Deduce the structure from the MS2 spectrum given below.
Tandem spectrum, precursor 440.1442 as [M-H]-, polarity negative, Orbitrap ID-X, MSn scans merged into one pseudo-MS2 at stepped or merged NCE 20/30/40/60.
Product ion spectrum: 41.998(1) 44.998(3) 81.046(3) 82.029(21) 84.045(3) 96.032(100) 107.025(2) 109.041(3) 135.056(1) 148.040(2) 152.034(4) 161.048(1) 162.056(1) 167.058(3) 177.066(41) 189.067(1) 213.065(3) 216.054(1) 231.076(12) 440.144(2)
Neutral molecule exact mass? 441.1536. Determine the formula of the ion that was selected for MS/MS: C22H22N3O7-. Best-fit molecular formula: C22H23N3O7. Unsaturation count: 13. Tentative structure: COc1cc(NC(=O)C2C3C=CC4(CN(c5cc(C)on5)C(=O)C24)O3)cc(OC)c1OC.
